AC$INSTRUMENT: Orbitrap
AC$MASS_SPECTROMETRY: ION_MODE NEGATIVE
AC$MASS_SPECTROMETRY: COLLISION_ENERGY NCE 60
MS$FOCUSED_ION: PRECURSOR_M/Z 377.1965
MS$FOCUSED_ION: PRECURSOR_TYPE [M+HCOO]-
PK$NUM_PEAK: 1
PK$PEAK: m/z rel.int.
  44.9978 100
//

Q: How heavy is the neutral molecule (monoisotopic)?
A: 332.1988
Q: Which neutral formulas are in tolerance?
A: C10H26F2N6O4 (-0.2 ppm), C18H30F2OS (-0.7 ppm), C20H28O4 (-1.4 ppm), C15H28F4O3 (+2.5 ppm), C21H29FS (+2.7 ppm); 13 CHNOPSFCl formulas within 5 ppm
Q: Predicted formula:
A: C20H28O4
Q: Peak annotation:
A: 44.9978 CHO2-
Q: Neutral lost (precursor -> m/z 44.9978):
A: C20H28O4
Q: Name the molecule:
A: 7beta,18-Dihydroxykaurenolide
Q: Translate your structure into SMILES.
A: C=C1CC23CC1CCC2C1(C)CCCC2(CO)C(=O)OC(C21)C3O
Q: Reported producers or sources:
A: Gibberella fujikuroi, Fusarium fujikuroi
